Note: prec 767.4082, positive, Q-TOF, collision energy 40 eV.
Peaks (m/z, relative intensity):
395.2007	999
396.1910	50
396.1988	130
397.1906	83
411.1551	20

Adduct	[2M+Na]+
Neutral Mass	372.2083
Formula	C18H32N2O4S
Precursor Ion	C36H64N4NaO8S2+
Rdbe	4
